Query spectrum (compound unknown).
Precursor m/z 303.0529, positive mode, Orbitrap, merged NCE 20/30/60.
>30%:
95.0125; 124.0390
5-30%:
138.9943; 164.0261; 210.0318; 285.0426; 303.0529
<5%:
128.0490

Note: [M+H]+ assumed; M = 303.0529 - 1.0073 = 302.0456 Da.
29 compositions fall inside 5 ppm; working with C15H11ClN2O3 (-0.7 ppm; RDBE 11).
Fragment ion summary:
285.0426 C15H10ClN2O2+, loss of water (H2O)
164.0261 C9H7ClN+, loss of C6H5NO3
124.0390 C6H6NO2+, loss of C9H6ClNO
95.0125 C5H3O2+, loss of C10H9ClN2O
Substructures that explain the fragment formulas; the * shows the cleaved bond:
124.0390 *CNC(=O)c1ccco1
95.0125 *C(=O)c1ccco1
Record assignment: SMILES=O=C(NCc1cc(-c2ccc(Cl)cc2)on1)c1ccco1; formula=C15H11ClN2O3
